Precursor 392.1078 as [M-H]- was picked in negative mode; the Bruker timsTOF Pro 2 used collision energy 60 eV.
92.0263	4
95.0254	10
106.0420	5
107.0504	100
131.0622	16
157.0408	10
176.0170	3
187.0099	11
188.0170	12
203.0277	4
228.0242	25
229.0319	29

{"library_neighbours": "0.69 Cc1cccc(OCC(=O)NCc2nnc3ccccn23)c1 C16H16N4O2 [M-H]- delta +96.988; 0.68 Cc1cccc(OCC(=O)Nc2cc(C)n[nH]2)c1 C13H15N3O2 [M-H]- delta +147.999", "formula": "C21H19N3O3S", "precursor_ion": "C21H18N3O3S-", "fragments": "228.0242 C11H6N3OS-, 203.0277 C10H7N2OS-, 187.0099 C10H5NOS-, 107.0504 C7H7O-", "smiles": "Cc1cccc(OC(C)C(=O)Nc2nc(-c3ccc4c(c3)CC(=O)N4)cs2)c1", "name": "2-(3-methylphenoxy)-N-[4-(2-oxo-2,3-dihydro-1H-indol-5-yl)-1,3-thiazol-2-yl]propanamide"}
